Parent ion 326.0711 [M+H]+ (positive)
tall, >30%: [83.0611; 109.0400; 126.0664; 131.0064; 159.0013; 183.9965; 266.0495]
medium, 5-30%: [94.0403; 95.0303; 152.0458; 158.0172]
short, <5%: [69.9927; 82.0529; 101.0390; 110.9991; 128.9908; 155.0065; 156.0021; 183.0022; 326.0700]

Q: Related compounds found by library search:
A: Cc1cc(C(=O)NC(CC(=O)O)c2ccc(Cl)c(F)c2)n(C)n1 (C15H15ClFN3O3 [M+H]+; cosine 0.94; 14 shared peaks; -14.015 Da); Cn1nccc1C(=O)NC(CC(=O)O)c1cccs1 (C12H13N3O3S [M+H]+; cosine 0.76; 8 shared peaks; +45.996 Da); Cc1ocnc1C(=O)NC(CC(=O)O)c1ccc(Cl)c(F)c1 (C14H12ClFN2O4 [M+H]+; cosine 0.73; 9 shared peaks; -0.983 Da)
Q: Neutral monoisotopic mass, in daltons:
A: 325.0629
Q: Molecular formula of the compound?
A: C14H13ClFN3O3
Q: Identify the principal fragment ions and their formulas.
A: 266.0495 C12H10ClFN3O+, 183.9965 C8H4ClFNO+, 158.0172 C7H6ClFN+, 131.0064 C6H5ClF+, 126.0664 C5H8N3O+, 109.0400 C5H5N2O+, 95.0303 C6H4F+, 83.0611 C4H7N2+
Q: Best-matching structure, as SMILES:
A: Cn1nccc1C(=O)NC(CC(=O)O)c1ccc(Cl)c(F)c1
Q: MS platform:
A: Bruker timsTOF Pro 2
Q: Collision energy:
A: 40 eV
Q: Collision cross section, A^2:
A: 179.7
